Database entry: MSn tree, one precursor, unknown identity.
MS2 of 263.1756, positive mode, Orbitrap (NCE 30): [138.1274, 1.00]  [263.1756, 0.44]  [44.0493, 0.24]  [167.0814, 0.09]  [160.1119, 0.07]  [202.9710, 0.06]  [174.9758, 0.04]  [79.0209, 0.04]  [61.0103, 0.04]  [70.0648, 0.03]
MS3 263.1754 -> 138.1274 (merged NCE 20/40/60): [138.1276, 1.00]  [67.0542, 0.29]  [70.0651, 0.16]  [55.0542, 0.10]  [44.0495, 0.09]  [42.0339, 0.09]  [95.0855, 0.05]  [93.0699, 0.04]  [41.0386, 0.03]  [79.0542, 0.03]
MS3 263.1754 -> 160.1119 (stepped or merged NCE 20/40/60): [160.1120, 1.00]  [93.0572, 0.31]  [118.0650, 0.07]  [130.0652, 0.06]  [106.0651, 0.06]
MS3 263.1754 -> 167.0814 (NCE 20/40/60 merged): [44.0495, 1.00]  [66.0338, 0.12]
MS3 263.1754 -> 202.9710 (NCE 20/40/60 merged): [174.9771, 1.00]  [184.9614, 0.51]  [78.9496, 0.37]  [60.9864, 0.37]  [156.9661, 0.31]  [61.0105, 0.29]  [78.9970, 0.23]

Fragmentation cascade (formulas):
C15H23N2O2+ -(C6H7NO2)-> C9H16N+
C15H23N2O2+ -(C7H12)-> C8H11N2O2+
Adduct	[M+H-H2O]+
Formula	C15H24N2O3
Smiles	CC(C)(O)C1CCN(Cc2noc3c2COCC3)CC1
